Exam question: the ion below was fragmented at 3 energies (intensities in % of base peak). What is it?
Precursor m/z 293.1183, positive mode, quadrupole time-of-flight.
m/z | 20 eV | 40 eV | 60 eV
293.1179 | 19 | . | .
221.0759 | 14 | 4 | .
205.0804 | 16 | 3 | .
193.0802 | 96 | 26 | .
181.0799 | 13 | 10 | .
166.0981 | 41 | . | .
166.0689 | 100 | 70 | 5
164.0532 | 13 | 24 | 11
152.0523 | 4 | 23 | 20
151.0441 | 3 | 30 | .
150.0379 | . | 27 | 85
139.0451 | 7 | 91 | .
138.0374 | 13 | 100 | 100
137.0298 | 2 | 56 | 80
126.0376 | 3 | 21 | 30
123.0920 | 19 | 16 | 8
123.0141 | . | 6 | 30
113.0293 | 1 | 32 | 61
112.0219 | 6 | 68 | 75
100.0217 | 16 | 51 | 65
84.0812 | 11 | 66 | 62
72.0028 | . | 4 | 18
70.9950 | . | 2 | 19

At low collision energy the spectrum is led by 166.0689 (C9H12NS+); at high energy, 138.0374 (C7H8NS+) takes over.
1. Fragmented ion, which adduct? [M+H]+
2. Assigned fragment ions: 221.0759 C11H13N2OS+; 205.0804 C11H13N2S+; 193.0802 C10H13N2S+; 181.0799 C9H13N2S+; 166.0689 C9H12NS+; 164.0532 C9H10NS+; 152.0523 C8H10NS+; 151.0441 C8H9NS+
3. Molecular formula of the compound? C12H16N6OS
4. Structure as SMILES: C(=O)(Cn1cnnn1)N1CCCCC1c1nc(C)cs1
